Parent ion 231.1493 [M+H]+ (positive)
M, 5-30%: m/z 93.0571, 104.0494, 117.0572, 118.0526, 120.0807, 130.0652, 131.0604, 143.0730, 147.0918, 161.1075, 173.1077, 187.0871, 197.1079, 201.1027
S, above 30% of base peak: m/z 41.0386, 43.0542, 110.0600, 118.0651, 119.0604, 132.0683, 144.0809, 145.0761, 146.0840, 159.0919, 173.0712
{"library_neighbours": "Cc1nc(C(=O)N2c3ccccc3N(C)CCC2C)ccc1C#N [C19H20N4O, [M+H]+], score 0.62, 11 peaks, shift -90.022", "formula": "C14H18N2O", "smiles": "CC(C)C(=O)c1c(C(C)C)nn2ccccc12", "name": "ibudilast", "instrument": "Orbitrap ID-X", "collision_energy": "60% (normalized)"}
